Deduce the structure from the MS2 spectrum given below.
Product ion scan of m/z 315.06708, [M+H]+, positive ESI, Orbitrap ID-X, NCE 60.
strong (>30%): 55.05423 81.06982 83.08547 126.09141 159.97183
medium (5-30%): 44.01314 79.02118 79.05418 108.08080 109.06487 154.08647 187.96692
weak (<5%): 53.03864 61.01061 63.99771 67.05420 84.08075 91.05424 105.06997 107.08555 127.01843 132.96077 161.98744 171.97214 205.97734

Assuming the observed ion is [M+H]+, M is 315.06708 - 1.0073 = 314.0598 Da.
Searched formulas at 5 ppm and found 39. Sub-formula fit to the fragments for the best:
C9H13ClF2N4O4 +1.5 ppm, 96%
C8H13F2N4O5P +2.0 ppm, 96%
C14H16Cl2N2O2 +2.9 ppm, 96%
Tied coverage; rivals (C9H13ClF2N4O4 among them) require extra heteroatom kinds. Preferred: C14H16Cl2N2O2, +2.9 ppm, RDBE 7.
Formulas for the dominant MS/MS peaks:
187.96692 C7H4Cl2NO+, loss of C7H13NO
159.97183 C6H4Cl2N+, loss of C8H13NO2
126.09141 C7H12NO+, loss of C7H5Cl2NO
108.08080 C7H10N+, loss of C7H7Cl2NO2
83.08547 C6H11+, loss of C8H6Cl2N2O2
81.06982 C6H9+, loss of C8H8Cl2N2O2
55.05423 C4H7+, loss of C10H10Cl2N2O2
Identified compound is Lu AF21934; C14H16Cl2N2O2; NC(=O)C1CCCCC1C(=O)Nc1ccc(Cl)c(Cl)c1
